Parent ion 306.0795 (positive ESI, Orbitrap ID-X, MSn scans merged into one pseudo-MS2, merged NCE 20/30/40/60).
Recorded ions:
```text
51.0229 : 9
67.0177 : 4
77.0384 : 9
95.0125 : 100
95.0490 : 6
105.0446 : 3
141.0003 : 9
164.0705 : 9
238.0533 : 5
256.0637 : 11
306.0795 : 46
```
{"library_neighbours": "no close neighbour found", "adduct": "[M+H]+", "neutral_mass": "305.0722", "formula": "C15H15NO4S", "diagnostic_ions": "77.0384 = phenyl", "groups": "amide, sulfone, benzene ring, pyrrolidine, furan", "smiles": "O=C(c1ccco1)N1CCC(S(=O)(=O)c2ccccc2)C1"}
